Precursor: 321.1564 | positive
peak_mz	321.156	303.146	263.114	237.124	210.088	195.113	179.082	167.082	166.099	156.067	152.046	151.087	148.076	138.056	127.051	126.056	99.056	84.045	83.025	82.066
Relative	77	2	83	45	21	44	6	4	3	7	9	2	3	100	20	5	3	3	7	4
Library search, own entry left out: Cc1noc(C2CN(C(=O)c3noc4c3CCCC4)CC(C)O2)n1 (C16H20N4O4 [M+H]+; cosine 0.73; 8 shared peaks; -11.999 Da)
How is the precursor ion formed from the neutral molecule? [M+H]+
Which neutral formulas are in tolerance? C15H20N4O4 (+2.1 ppm), C10H21ClN8O2 (+4.8 ppm), C16H21FN4S (+6.3 ppm); 31 CHNOPSFCl formulas within 10 ppm
Formula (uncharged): C15H20N4O4
Parent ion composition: C15H21N4O4+
Annotate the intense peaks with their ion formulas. 263.114 C12H15N4O3+, 237.124 C12H17N2O3+, 138.056 C7H8NO2+
Ring/double-bond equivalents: 8
Proposed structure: CCCc1cc(C(=O)N2CC(C)OC(c3nc(C)no3)C2)no1
Which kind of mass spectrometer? Bruker timsTOF Pro 2
Which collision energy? stepped 20/40/60 eV
Collision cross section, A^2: 174.4
